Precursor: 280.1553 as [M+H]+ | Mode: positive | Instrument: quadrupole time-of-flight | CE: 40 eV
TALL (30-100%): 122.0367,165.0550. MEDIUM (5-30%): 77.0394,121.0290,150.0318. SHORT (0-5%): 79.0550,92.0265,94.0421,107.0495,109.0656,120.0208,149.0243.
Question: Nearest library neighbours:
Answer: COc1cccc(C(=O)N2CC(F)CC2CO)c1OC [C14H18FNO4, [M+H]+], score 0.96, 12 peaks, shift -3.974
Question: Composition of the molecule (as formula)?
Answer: C15H21NO4
Question: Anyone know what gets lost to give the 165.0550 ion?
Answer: C6H13NO
Question: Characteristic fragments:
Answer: 77.0394 = phenyl
Question: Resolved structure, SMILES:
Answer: O1CCN(C(=O)c2cccc(OC)c2OC)CC(C)C1
